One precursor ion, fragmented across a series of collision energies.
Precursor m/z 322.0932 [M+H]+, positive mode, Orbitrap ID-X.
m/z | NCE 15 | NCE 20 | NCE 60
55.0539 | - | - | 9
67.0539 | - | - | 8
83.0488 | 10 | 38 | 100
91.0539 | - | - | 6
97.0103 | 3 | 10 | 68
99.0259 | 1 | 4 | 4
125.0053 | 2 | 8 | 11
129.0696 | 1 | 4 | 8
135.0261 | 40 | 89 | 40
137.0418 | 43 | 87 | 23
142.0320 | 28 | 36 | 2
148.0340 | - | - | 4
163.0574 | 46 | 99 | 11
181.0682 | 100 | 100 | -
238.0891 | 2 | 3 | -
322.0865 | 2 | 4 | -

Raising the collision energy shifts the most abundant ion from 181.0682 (C10H13OS+) to 83.0488 (C5H7O+).
Fragment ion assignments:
181.0682 C10H13OS+, 163.0574 C10H11S+, 142.0320 C6H8NOS+, 137.0418 C8H9S+, 135.0261 C8H7S+, 125.0053 C6H5OS+, 97.0103 C5H5S+, 83.0488 C5H7O+
State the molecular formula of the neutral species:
C16H19NO2S2
Please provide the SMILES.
Cc1csc(C(=O)NC(c2cccs2)C2CCOCC2)c1
